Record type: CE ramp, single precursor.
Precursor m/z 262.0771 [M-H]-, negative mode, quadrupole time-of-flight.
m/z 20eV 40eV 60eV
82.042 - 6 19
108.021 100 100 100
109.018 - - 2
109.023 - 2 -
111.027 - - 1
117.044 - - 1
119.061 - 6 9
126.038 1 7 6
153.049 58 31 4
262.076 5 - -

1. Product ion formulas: 153.049 C7H9N2S-, 108.021 C4H2N3O-, 82.042 C3H4N3-
2. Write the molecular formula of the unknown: C11H13N5OS
3. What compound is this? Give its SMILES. O=C(Nc1ccn[nH]1)Nc1nc2c(s1)CCCC2
